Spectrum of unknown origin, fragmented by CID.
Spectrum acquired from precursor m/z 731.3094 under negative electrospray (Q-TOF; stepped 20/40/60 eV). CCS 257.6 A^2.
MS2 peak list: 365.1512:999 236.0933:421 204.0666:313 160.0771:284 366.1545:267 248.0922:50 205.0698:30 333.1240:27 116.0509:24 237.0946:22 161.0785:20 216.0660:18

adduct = [2M-H]-
fragments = 365.1512 C21H21N2O4-; 248.0922 C13H14NO4-; 236.0933 C12H14NO4-; 204.0666 C11H10NO3-; 160.0771 C10H10NO-
formula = C21H22N2O4
groups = ester; amide; phenol; methoxy; benzene ring; indole
smiles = COC(=O)C(Cc1c[nH]c2ccccc12)NC(=O)CCc1ccccc1O
